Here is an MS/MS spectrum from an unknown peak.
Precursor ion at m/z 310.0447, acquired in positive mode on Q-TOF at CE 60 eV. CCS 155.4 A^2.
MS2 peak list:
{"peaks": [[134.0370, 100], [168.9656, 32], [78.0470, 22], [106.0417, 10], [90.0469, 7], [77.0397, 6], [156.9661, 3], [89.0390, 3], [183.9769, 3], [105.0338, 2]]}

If [M+H]+ is correct, the neutral compound is 310.0447 - 1.0073 = 309.0374 Da.
Allowing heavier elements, C14H16BrNO2 fits at +3.2 ppm (RDBE 7).
Taking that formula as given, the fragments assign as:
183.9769 C7H7BrN+, loss of C7H10O2
168.9656 C7H6Br+, loss of C7H11NO2
156.9661 C6H6Br+, loss of C8H11NO2
134.0370 C8H6O2+, loss of C6H11BrN
106.0417 C7H6O+, loss of C7H11BrNO
90.0469 C7H6+, loss of C7H11BrNO2
89.0390 C7H5+, loss of C7H12BrNO2
78.0470 C6H6+, loss of C8H11BrNO2
77.0397 C6H5+, loss of C8H12BrNO2; phenyl
Pieces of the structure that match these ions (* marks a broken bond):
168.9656 *C(*)c1ccccc1Br
156.9661 *c1ccccc1Br
134.0370 *c1ccccc1C(*)C(=O)O
78.0470 *c1ccccc1*
Assigned: 2-{3-azabicyclo[4.1.0]heptan-3-yl}-2-(2-bromophenyl)acetic acid / C14H16BrNO2 / O=C(O)C(c1ccccc1Br)N1CCC2CC2C1
